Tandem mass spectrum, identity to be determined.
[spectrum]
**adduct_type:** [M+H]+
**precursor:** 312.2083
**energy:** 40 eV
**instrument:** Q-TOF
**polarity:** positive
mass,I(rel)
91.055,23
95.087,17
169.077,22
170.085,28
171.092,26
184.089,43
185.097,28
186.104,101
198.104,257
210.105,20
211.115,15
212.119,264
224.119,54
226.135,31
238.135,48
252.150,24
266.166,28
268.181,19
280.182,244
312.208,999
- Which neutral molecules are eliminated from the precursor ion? CH4O (methanol) to 280.182
- Give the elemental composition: C19H25N3O
- Notes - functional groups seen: methoxy, aniline nitrogen, benzene ring, pyrimidine
- Structure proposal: COCC1CCCCN(c2ccnc(Cc3ccccc3)n2)C1
